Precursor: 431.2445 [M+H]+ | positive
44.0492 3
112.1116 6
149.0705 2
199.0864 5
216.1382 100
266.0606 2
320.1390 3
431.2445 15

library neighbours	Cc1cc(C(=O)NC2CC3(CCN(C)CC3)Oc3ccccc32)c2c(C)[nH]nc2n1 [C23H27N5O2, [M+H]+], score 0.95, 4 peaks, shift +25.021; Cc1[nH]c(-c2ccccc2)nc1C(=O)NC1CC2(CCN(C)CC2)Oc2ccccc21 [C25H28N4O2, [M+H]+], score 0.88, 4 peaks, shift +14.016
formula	C26H30N4O2
fragments	320.1390 C19H18N3O2+, 216.1382 C14H18NO+, 199.0864 C12H11N2O+, 112.1116 C7H14N+, 44.0492 C2H6N+
smiles	c1cccc(-n2ncc(C(=O)NC3CC4(CCN(C)CC4)Oc4ccccc43)c2C)c1C
instrument	Orbitrap ID-X
collision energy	NCE 20%
